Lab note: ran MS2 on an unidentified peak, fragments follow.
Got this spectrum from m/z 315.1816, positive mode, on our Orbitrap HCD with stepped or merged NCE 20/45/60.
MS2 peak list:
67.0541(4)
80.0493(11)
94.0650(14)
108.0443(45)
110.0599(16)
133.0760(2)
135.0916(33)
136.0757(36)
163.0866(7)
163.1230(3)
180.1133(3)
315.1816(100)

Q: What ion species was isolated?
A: [M+H]+
Q: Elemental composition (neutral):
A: C17H22N4O2
Q: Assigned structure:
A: CCOc1ncccc1CNC(=O)C1CCc2nc(C)[nH]c2C1
